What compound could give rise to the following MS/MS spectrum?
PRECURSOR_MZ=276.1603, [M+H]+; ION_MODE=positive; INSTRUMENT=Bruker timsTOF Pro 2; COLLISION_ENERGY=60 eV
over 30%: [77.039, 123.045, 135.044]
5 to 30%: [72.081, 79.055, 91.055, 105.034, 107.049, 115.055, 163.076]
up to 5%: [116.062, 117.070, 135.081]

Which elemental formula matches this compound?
C16H21NO3
Structure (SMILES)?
O=C(CCc1ccc2c(c1)OCCCO2)N1CCCC1
What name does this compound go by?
3-(3,4-dihydro-2H-1,5-benzodioxepin-7-yl)-1-(pyrrolidin-1-yl)propan-1-one
